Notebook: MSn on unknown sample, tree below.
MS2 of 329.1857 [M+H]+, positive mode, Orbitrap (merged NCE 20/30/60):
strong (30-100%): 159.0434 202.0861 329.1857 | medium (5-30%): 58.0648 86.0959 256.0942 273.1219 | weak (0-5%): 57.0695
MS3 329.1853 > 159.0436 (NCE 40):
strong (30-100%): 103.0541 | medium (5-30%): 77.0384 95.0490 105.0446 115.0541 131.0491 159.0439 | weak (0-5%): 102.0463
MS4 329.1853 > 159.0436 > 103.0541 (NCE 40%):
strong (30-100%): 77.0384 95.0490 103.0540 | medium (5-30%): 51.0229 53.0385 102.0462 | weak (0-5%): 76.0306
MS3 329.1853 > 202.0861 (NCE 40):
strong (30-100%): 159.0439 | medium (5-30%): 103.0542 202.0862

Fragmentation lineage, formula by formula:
C19H25N2O3+ -(C9H18N2O)-> C10H7O2+ -(C2O2)-> C8H7+
C19H25N2O3+ -(C7H13NO)-> C12H12NO2+
Anyone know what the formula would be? C19H24N2O3. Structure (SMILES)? CCN1CCC2(CC1)OCCN2C(=O)c1oc2ccccc2c1C.
